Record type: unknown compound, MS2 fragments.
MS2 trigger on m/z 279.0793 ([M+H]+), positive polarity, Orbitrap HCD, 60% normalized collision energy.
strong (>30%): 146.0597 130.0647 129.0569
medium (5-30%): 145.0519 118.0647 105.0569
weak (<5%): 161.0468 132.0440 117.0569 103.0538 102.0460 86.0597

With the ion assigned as [M+H]+, the free molecule has mass 279.0793 - 1.0073 = 278.0720.
23 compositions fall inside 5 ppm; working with C13H14N2O3S (-1.8 ppm; RDBE 8).
Given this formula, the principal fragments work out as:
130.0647 C9H8N+, loss of C4H7NO3S
129.0569 C9H7N+, loss of C4H8NO3S
86.0597 C4H8NO+, loss of C9H7NO2S
The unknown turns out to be 5-(morpholine-4-sulfonyl)isoquinoline; its formula is C13H14N2O3S and its SMILES is O=S(=O)(c1cccc2cnccc12)N1CCOCC1.
